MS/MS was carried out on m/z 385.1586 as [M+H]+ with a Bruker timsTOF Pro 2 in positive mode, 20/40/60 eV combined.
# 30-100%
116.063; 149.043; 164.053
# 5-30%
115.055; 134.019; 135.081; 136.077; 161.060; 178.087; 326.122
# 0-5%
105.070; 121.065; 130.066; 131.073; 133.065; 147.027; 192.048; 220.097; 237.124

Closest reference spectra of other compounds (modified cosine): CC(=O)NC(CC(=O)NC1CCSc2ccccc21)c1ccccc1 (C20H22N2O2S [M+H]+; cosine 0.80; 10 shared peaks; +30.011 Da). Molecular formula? C21H24N2O3S. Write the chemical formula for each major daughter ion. 178.087 C10H12NO2+; 164.053 C9H10NS+; 149.043 C9H9S+; 136.077 C8H10NO+; 116.063 C9H8+. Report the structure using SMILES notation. COc1ccc(C(CC(=O)NC2CCSc3ccccc32)NC(C)=O)cc1.
